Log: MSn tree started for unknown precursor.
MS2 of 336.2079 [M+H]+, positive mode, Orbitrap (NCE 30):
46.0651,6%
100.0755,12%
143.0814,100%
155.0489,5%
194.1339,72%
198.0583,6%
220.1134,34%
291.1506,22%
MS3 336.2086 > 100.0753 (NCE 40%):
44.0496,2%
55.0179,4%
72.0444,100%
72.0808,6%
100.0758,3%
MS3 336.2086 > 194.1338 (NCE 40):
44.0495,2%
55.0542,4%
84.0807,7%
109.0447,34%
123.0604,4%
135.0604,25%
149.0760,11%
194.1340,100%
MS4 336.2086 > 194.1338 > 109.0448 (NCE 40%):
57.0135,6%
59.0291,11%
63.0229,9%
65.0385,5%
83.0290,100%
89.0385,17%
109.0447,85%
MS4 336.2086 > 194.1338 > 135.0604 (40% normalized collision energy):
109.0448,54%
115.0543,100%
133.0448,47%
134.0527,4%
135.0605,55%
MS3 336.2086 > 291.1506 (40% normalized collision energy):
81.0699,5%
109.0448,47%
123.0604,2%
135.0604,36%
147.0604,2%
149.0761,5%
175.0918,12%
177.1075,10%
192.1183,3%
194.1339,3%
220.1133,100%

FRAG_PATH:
C18H27FN3O2+ -(C13H17FN2O)-> C5H10NO+
C18H27FN3O2+ -(C6H10N2O2)-> C12H17FN+ -(C5H11N)-> C7H6F+
C18H27FN3O2+ -(C6H10N2O2)-> C12H17FN+ -(C3H9N)-> C9H8F+
C18H27FN3O2+ -(C2H7N)-> C16H20FN2O2+
Question: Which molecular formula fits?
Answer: C18H26FN3O2
Question: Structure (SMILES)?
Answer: CN(C)C(=O)CCNC(=O)N1CCC(Cc2cccc(F)c2)CC1
